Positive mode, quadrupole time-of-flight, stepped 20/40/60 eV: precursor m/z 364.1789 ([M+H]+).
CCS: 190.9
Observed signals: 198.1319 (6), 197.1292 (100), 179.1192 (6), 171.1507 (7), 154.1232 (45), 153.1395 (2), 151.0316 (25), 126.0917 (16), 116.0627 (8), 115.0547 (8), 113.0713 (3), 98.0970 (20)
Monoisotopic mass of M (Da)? 363.1714. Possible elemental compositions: C19H26ClN3O2 (+0.7 ppm), C25H21N3 (-5.3 ppm), C15H22ClN9 (+8.1 ppm); 55 CHNOPSFCl formulas within 10 ppm. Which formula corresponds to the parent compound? C19H26ClN3O2. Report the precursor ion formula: C19H27ClN3O2+. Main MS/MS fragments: 126.0917 C7H12NO+, 98.0970 C6H12N+. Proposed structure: n1c(C)c(CNCC2(O)CCOCC2)c(C)n1Cc1ccccc1Cl.
